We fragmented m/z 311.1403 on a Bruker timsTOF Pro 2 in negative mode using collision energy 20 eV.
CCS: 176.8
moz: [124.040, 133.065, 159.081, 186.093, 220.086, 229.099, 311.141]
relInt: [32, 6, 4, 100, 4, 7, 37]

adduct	[M-H]-
candidate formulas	C18H20N2O3 (+0.6 ppm), C17H25ClO3 (-5.3 ppm), C13H26F2N2S2 (-9.5 ppm); 38 CHNOPSFCl formulas within 10 ppm
formula	C18H20N2O3
precursor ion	C18H19N2O3-
fragments	229.099 C13H13N2O2-; 220.086 C11H12N2O3-; 186.093 C12H12NO-; 159.081 C11H11O-; 133.065 C9H9O-; 124.040 C6H6NO2-
smiles	Cc1ccoc1C(=O)NC(Cc1ccccc1)C(=O)NC1CC1
